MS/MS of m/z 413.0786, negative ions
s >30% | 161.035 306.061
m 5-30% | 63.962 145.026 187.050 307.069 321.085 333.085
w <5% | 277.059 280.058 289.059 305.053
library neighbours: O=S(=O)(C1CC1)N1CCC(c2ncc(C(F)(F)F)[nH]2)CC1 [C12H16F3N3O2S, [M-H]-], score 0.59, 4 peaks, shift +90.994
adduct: [M-H]-
candidate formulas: C18H17F3N2O4S (-0.6 ppm), C12H20Cl2F4N4O3 (+2.5 ppm), C12H22N4O8S2 (-4.9 ppm); 141 CHNOPSFCl formulas within 5 ppm
formula: C18H17F3N2O4S
precursor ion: C18H16F3N2O4S-
fragments: 333.085 C17H12F3N2O2-; 321.085 C16H12F3N2O2-; 63.962 O2S-
groups: amide; methoxy; aniline nitrogen; sulfonamide; benzene ring; trifluoromethyl
smiles: COc1ccc(N2CCCS2(=O)=O)cc1NC(=O)c1cccc(C(F)(F)F)c1
instrument: Orbitrap ID-X
collision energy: 60% (normalized)
